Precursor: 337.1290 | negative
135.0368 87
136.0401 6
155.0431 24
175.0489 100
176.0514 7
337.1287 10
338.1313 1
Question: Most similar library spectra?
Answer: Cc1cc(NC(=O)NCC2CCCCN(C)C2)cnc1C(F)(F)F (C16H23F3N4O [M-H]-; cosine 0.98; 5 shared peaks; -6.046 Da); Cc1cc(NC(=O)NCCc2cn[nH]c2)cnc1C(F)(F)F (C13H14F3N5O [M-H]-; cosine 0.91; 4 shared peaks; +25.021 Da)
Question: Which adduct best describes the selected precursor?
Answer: [M-H]-
Question: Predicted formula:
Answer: C16H17F3N4O
Question: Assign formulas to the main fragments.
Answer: 175.0489 C7H6F3N2-; 155.0431 C7H5F2N2-; 135.0368 C7H4FN2-
Question: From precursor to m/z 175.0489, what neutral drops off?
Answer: C9H10N2O
Question: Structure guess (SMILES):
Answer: Cc1cc(NC(=O)NCCc2cccnc2C)cnc1C(F)(F)F
Question: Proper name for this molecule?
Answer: 3-[5-methyl-6-(trifluoromethyl)pyridin-3-yl]-1-[2-(2-methylpyridin-3-yl)ethyl]urea
Question: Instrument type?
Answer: Bruker timsTOF Pro 2
Question: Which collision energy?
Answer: stepped 20/40/60 eV
Question: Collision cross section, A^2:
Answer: 181.4
